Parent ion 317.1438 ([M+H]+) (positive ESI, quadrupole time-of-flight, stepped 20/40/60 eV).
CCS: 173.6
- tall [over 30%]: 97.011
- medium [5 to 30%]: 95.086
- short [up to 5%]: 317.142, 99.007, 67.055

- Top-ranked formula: C16H20N4OS
- Any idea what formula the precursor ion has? C16H21N4OS+
- Can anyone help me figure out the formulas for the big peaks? 97.011 C5H5S+, 95.086 C7H11+
- Which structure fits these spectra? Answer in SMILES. CN(C(=O)c1cn(Cc2cccs2)nn1)C(C1CC1)C1CC1
